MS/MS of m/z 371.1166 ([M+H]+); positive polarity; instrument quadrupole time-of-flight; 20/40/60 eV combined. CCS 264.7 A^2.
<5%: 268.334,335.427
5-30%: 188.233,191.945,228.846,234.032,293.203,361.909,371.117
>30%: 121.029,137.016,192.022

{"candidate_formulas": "C20H19ClN2O3 (+2.4 ppm), C10H22F4N4O2S2 (-7.3 ppm), C21H22O2S2 (+8.7 ppm); 127 CHNOPSFCl formulas within 10 ppm", "formula": "C20H19ClN2O3", "precursor_ion": "C20H20ClN2O3+", "smiles": "c1(Cl)cccc2c1CCN2C(=O)C1CCCN1C(=O)c1ccccc1O"}
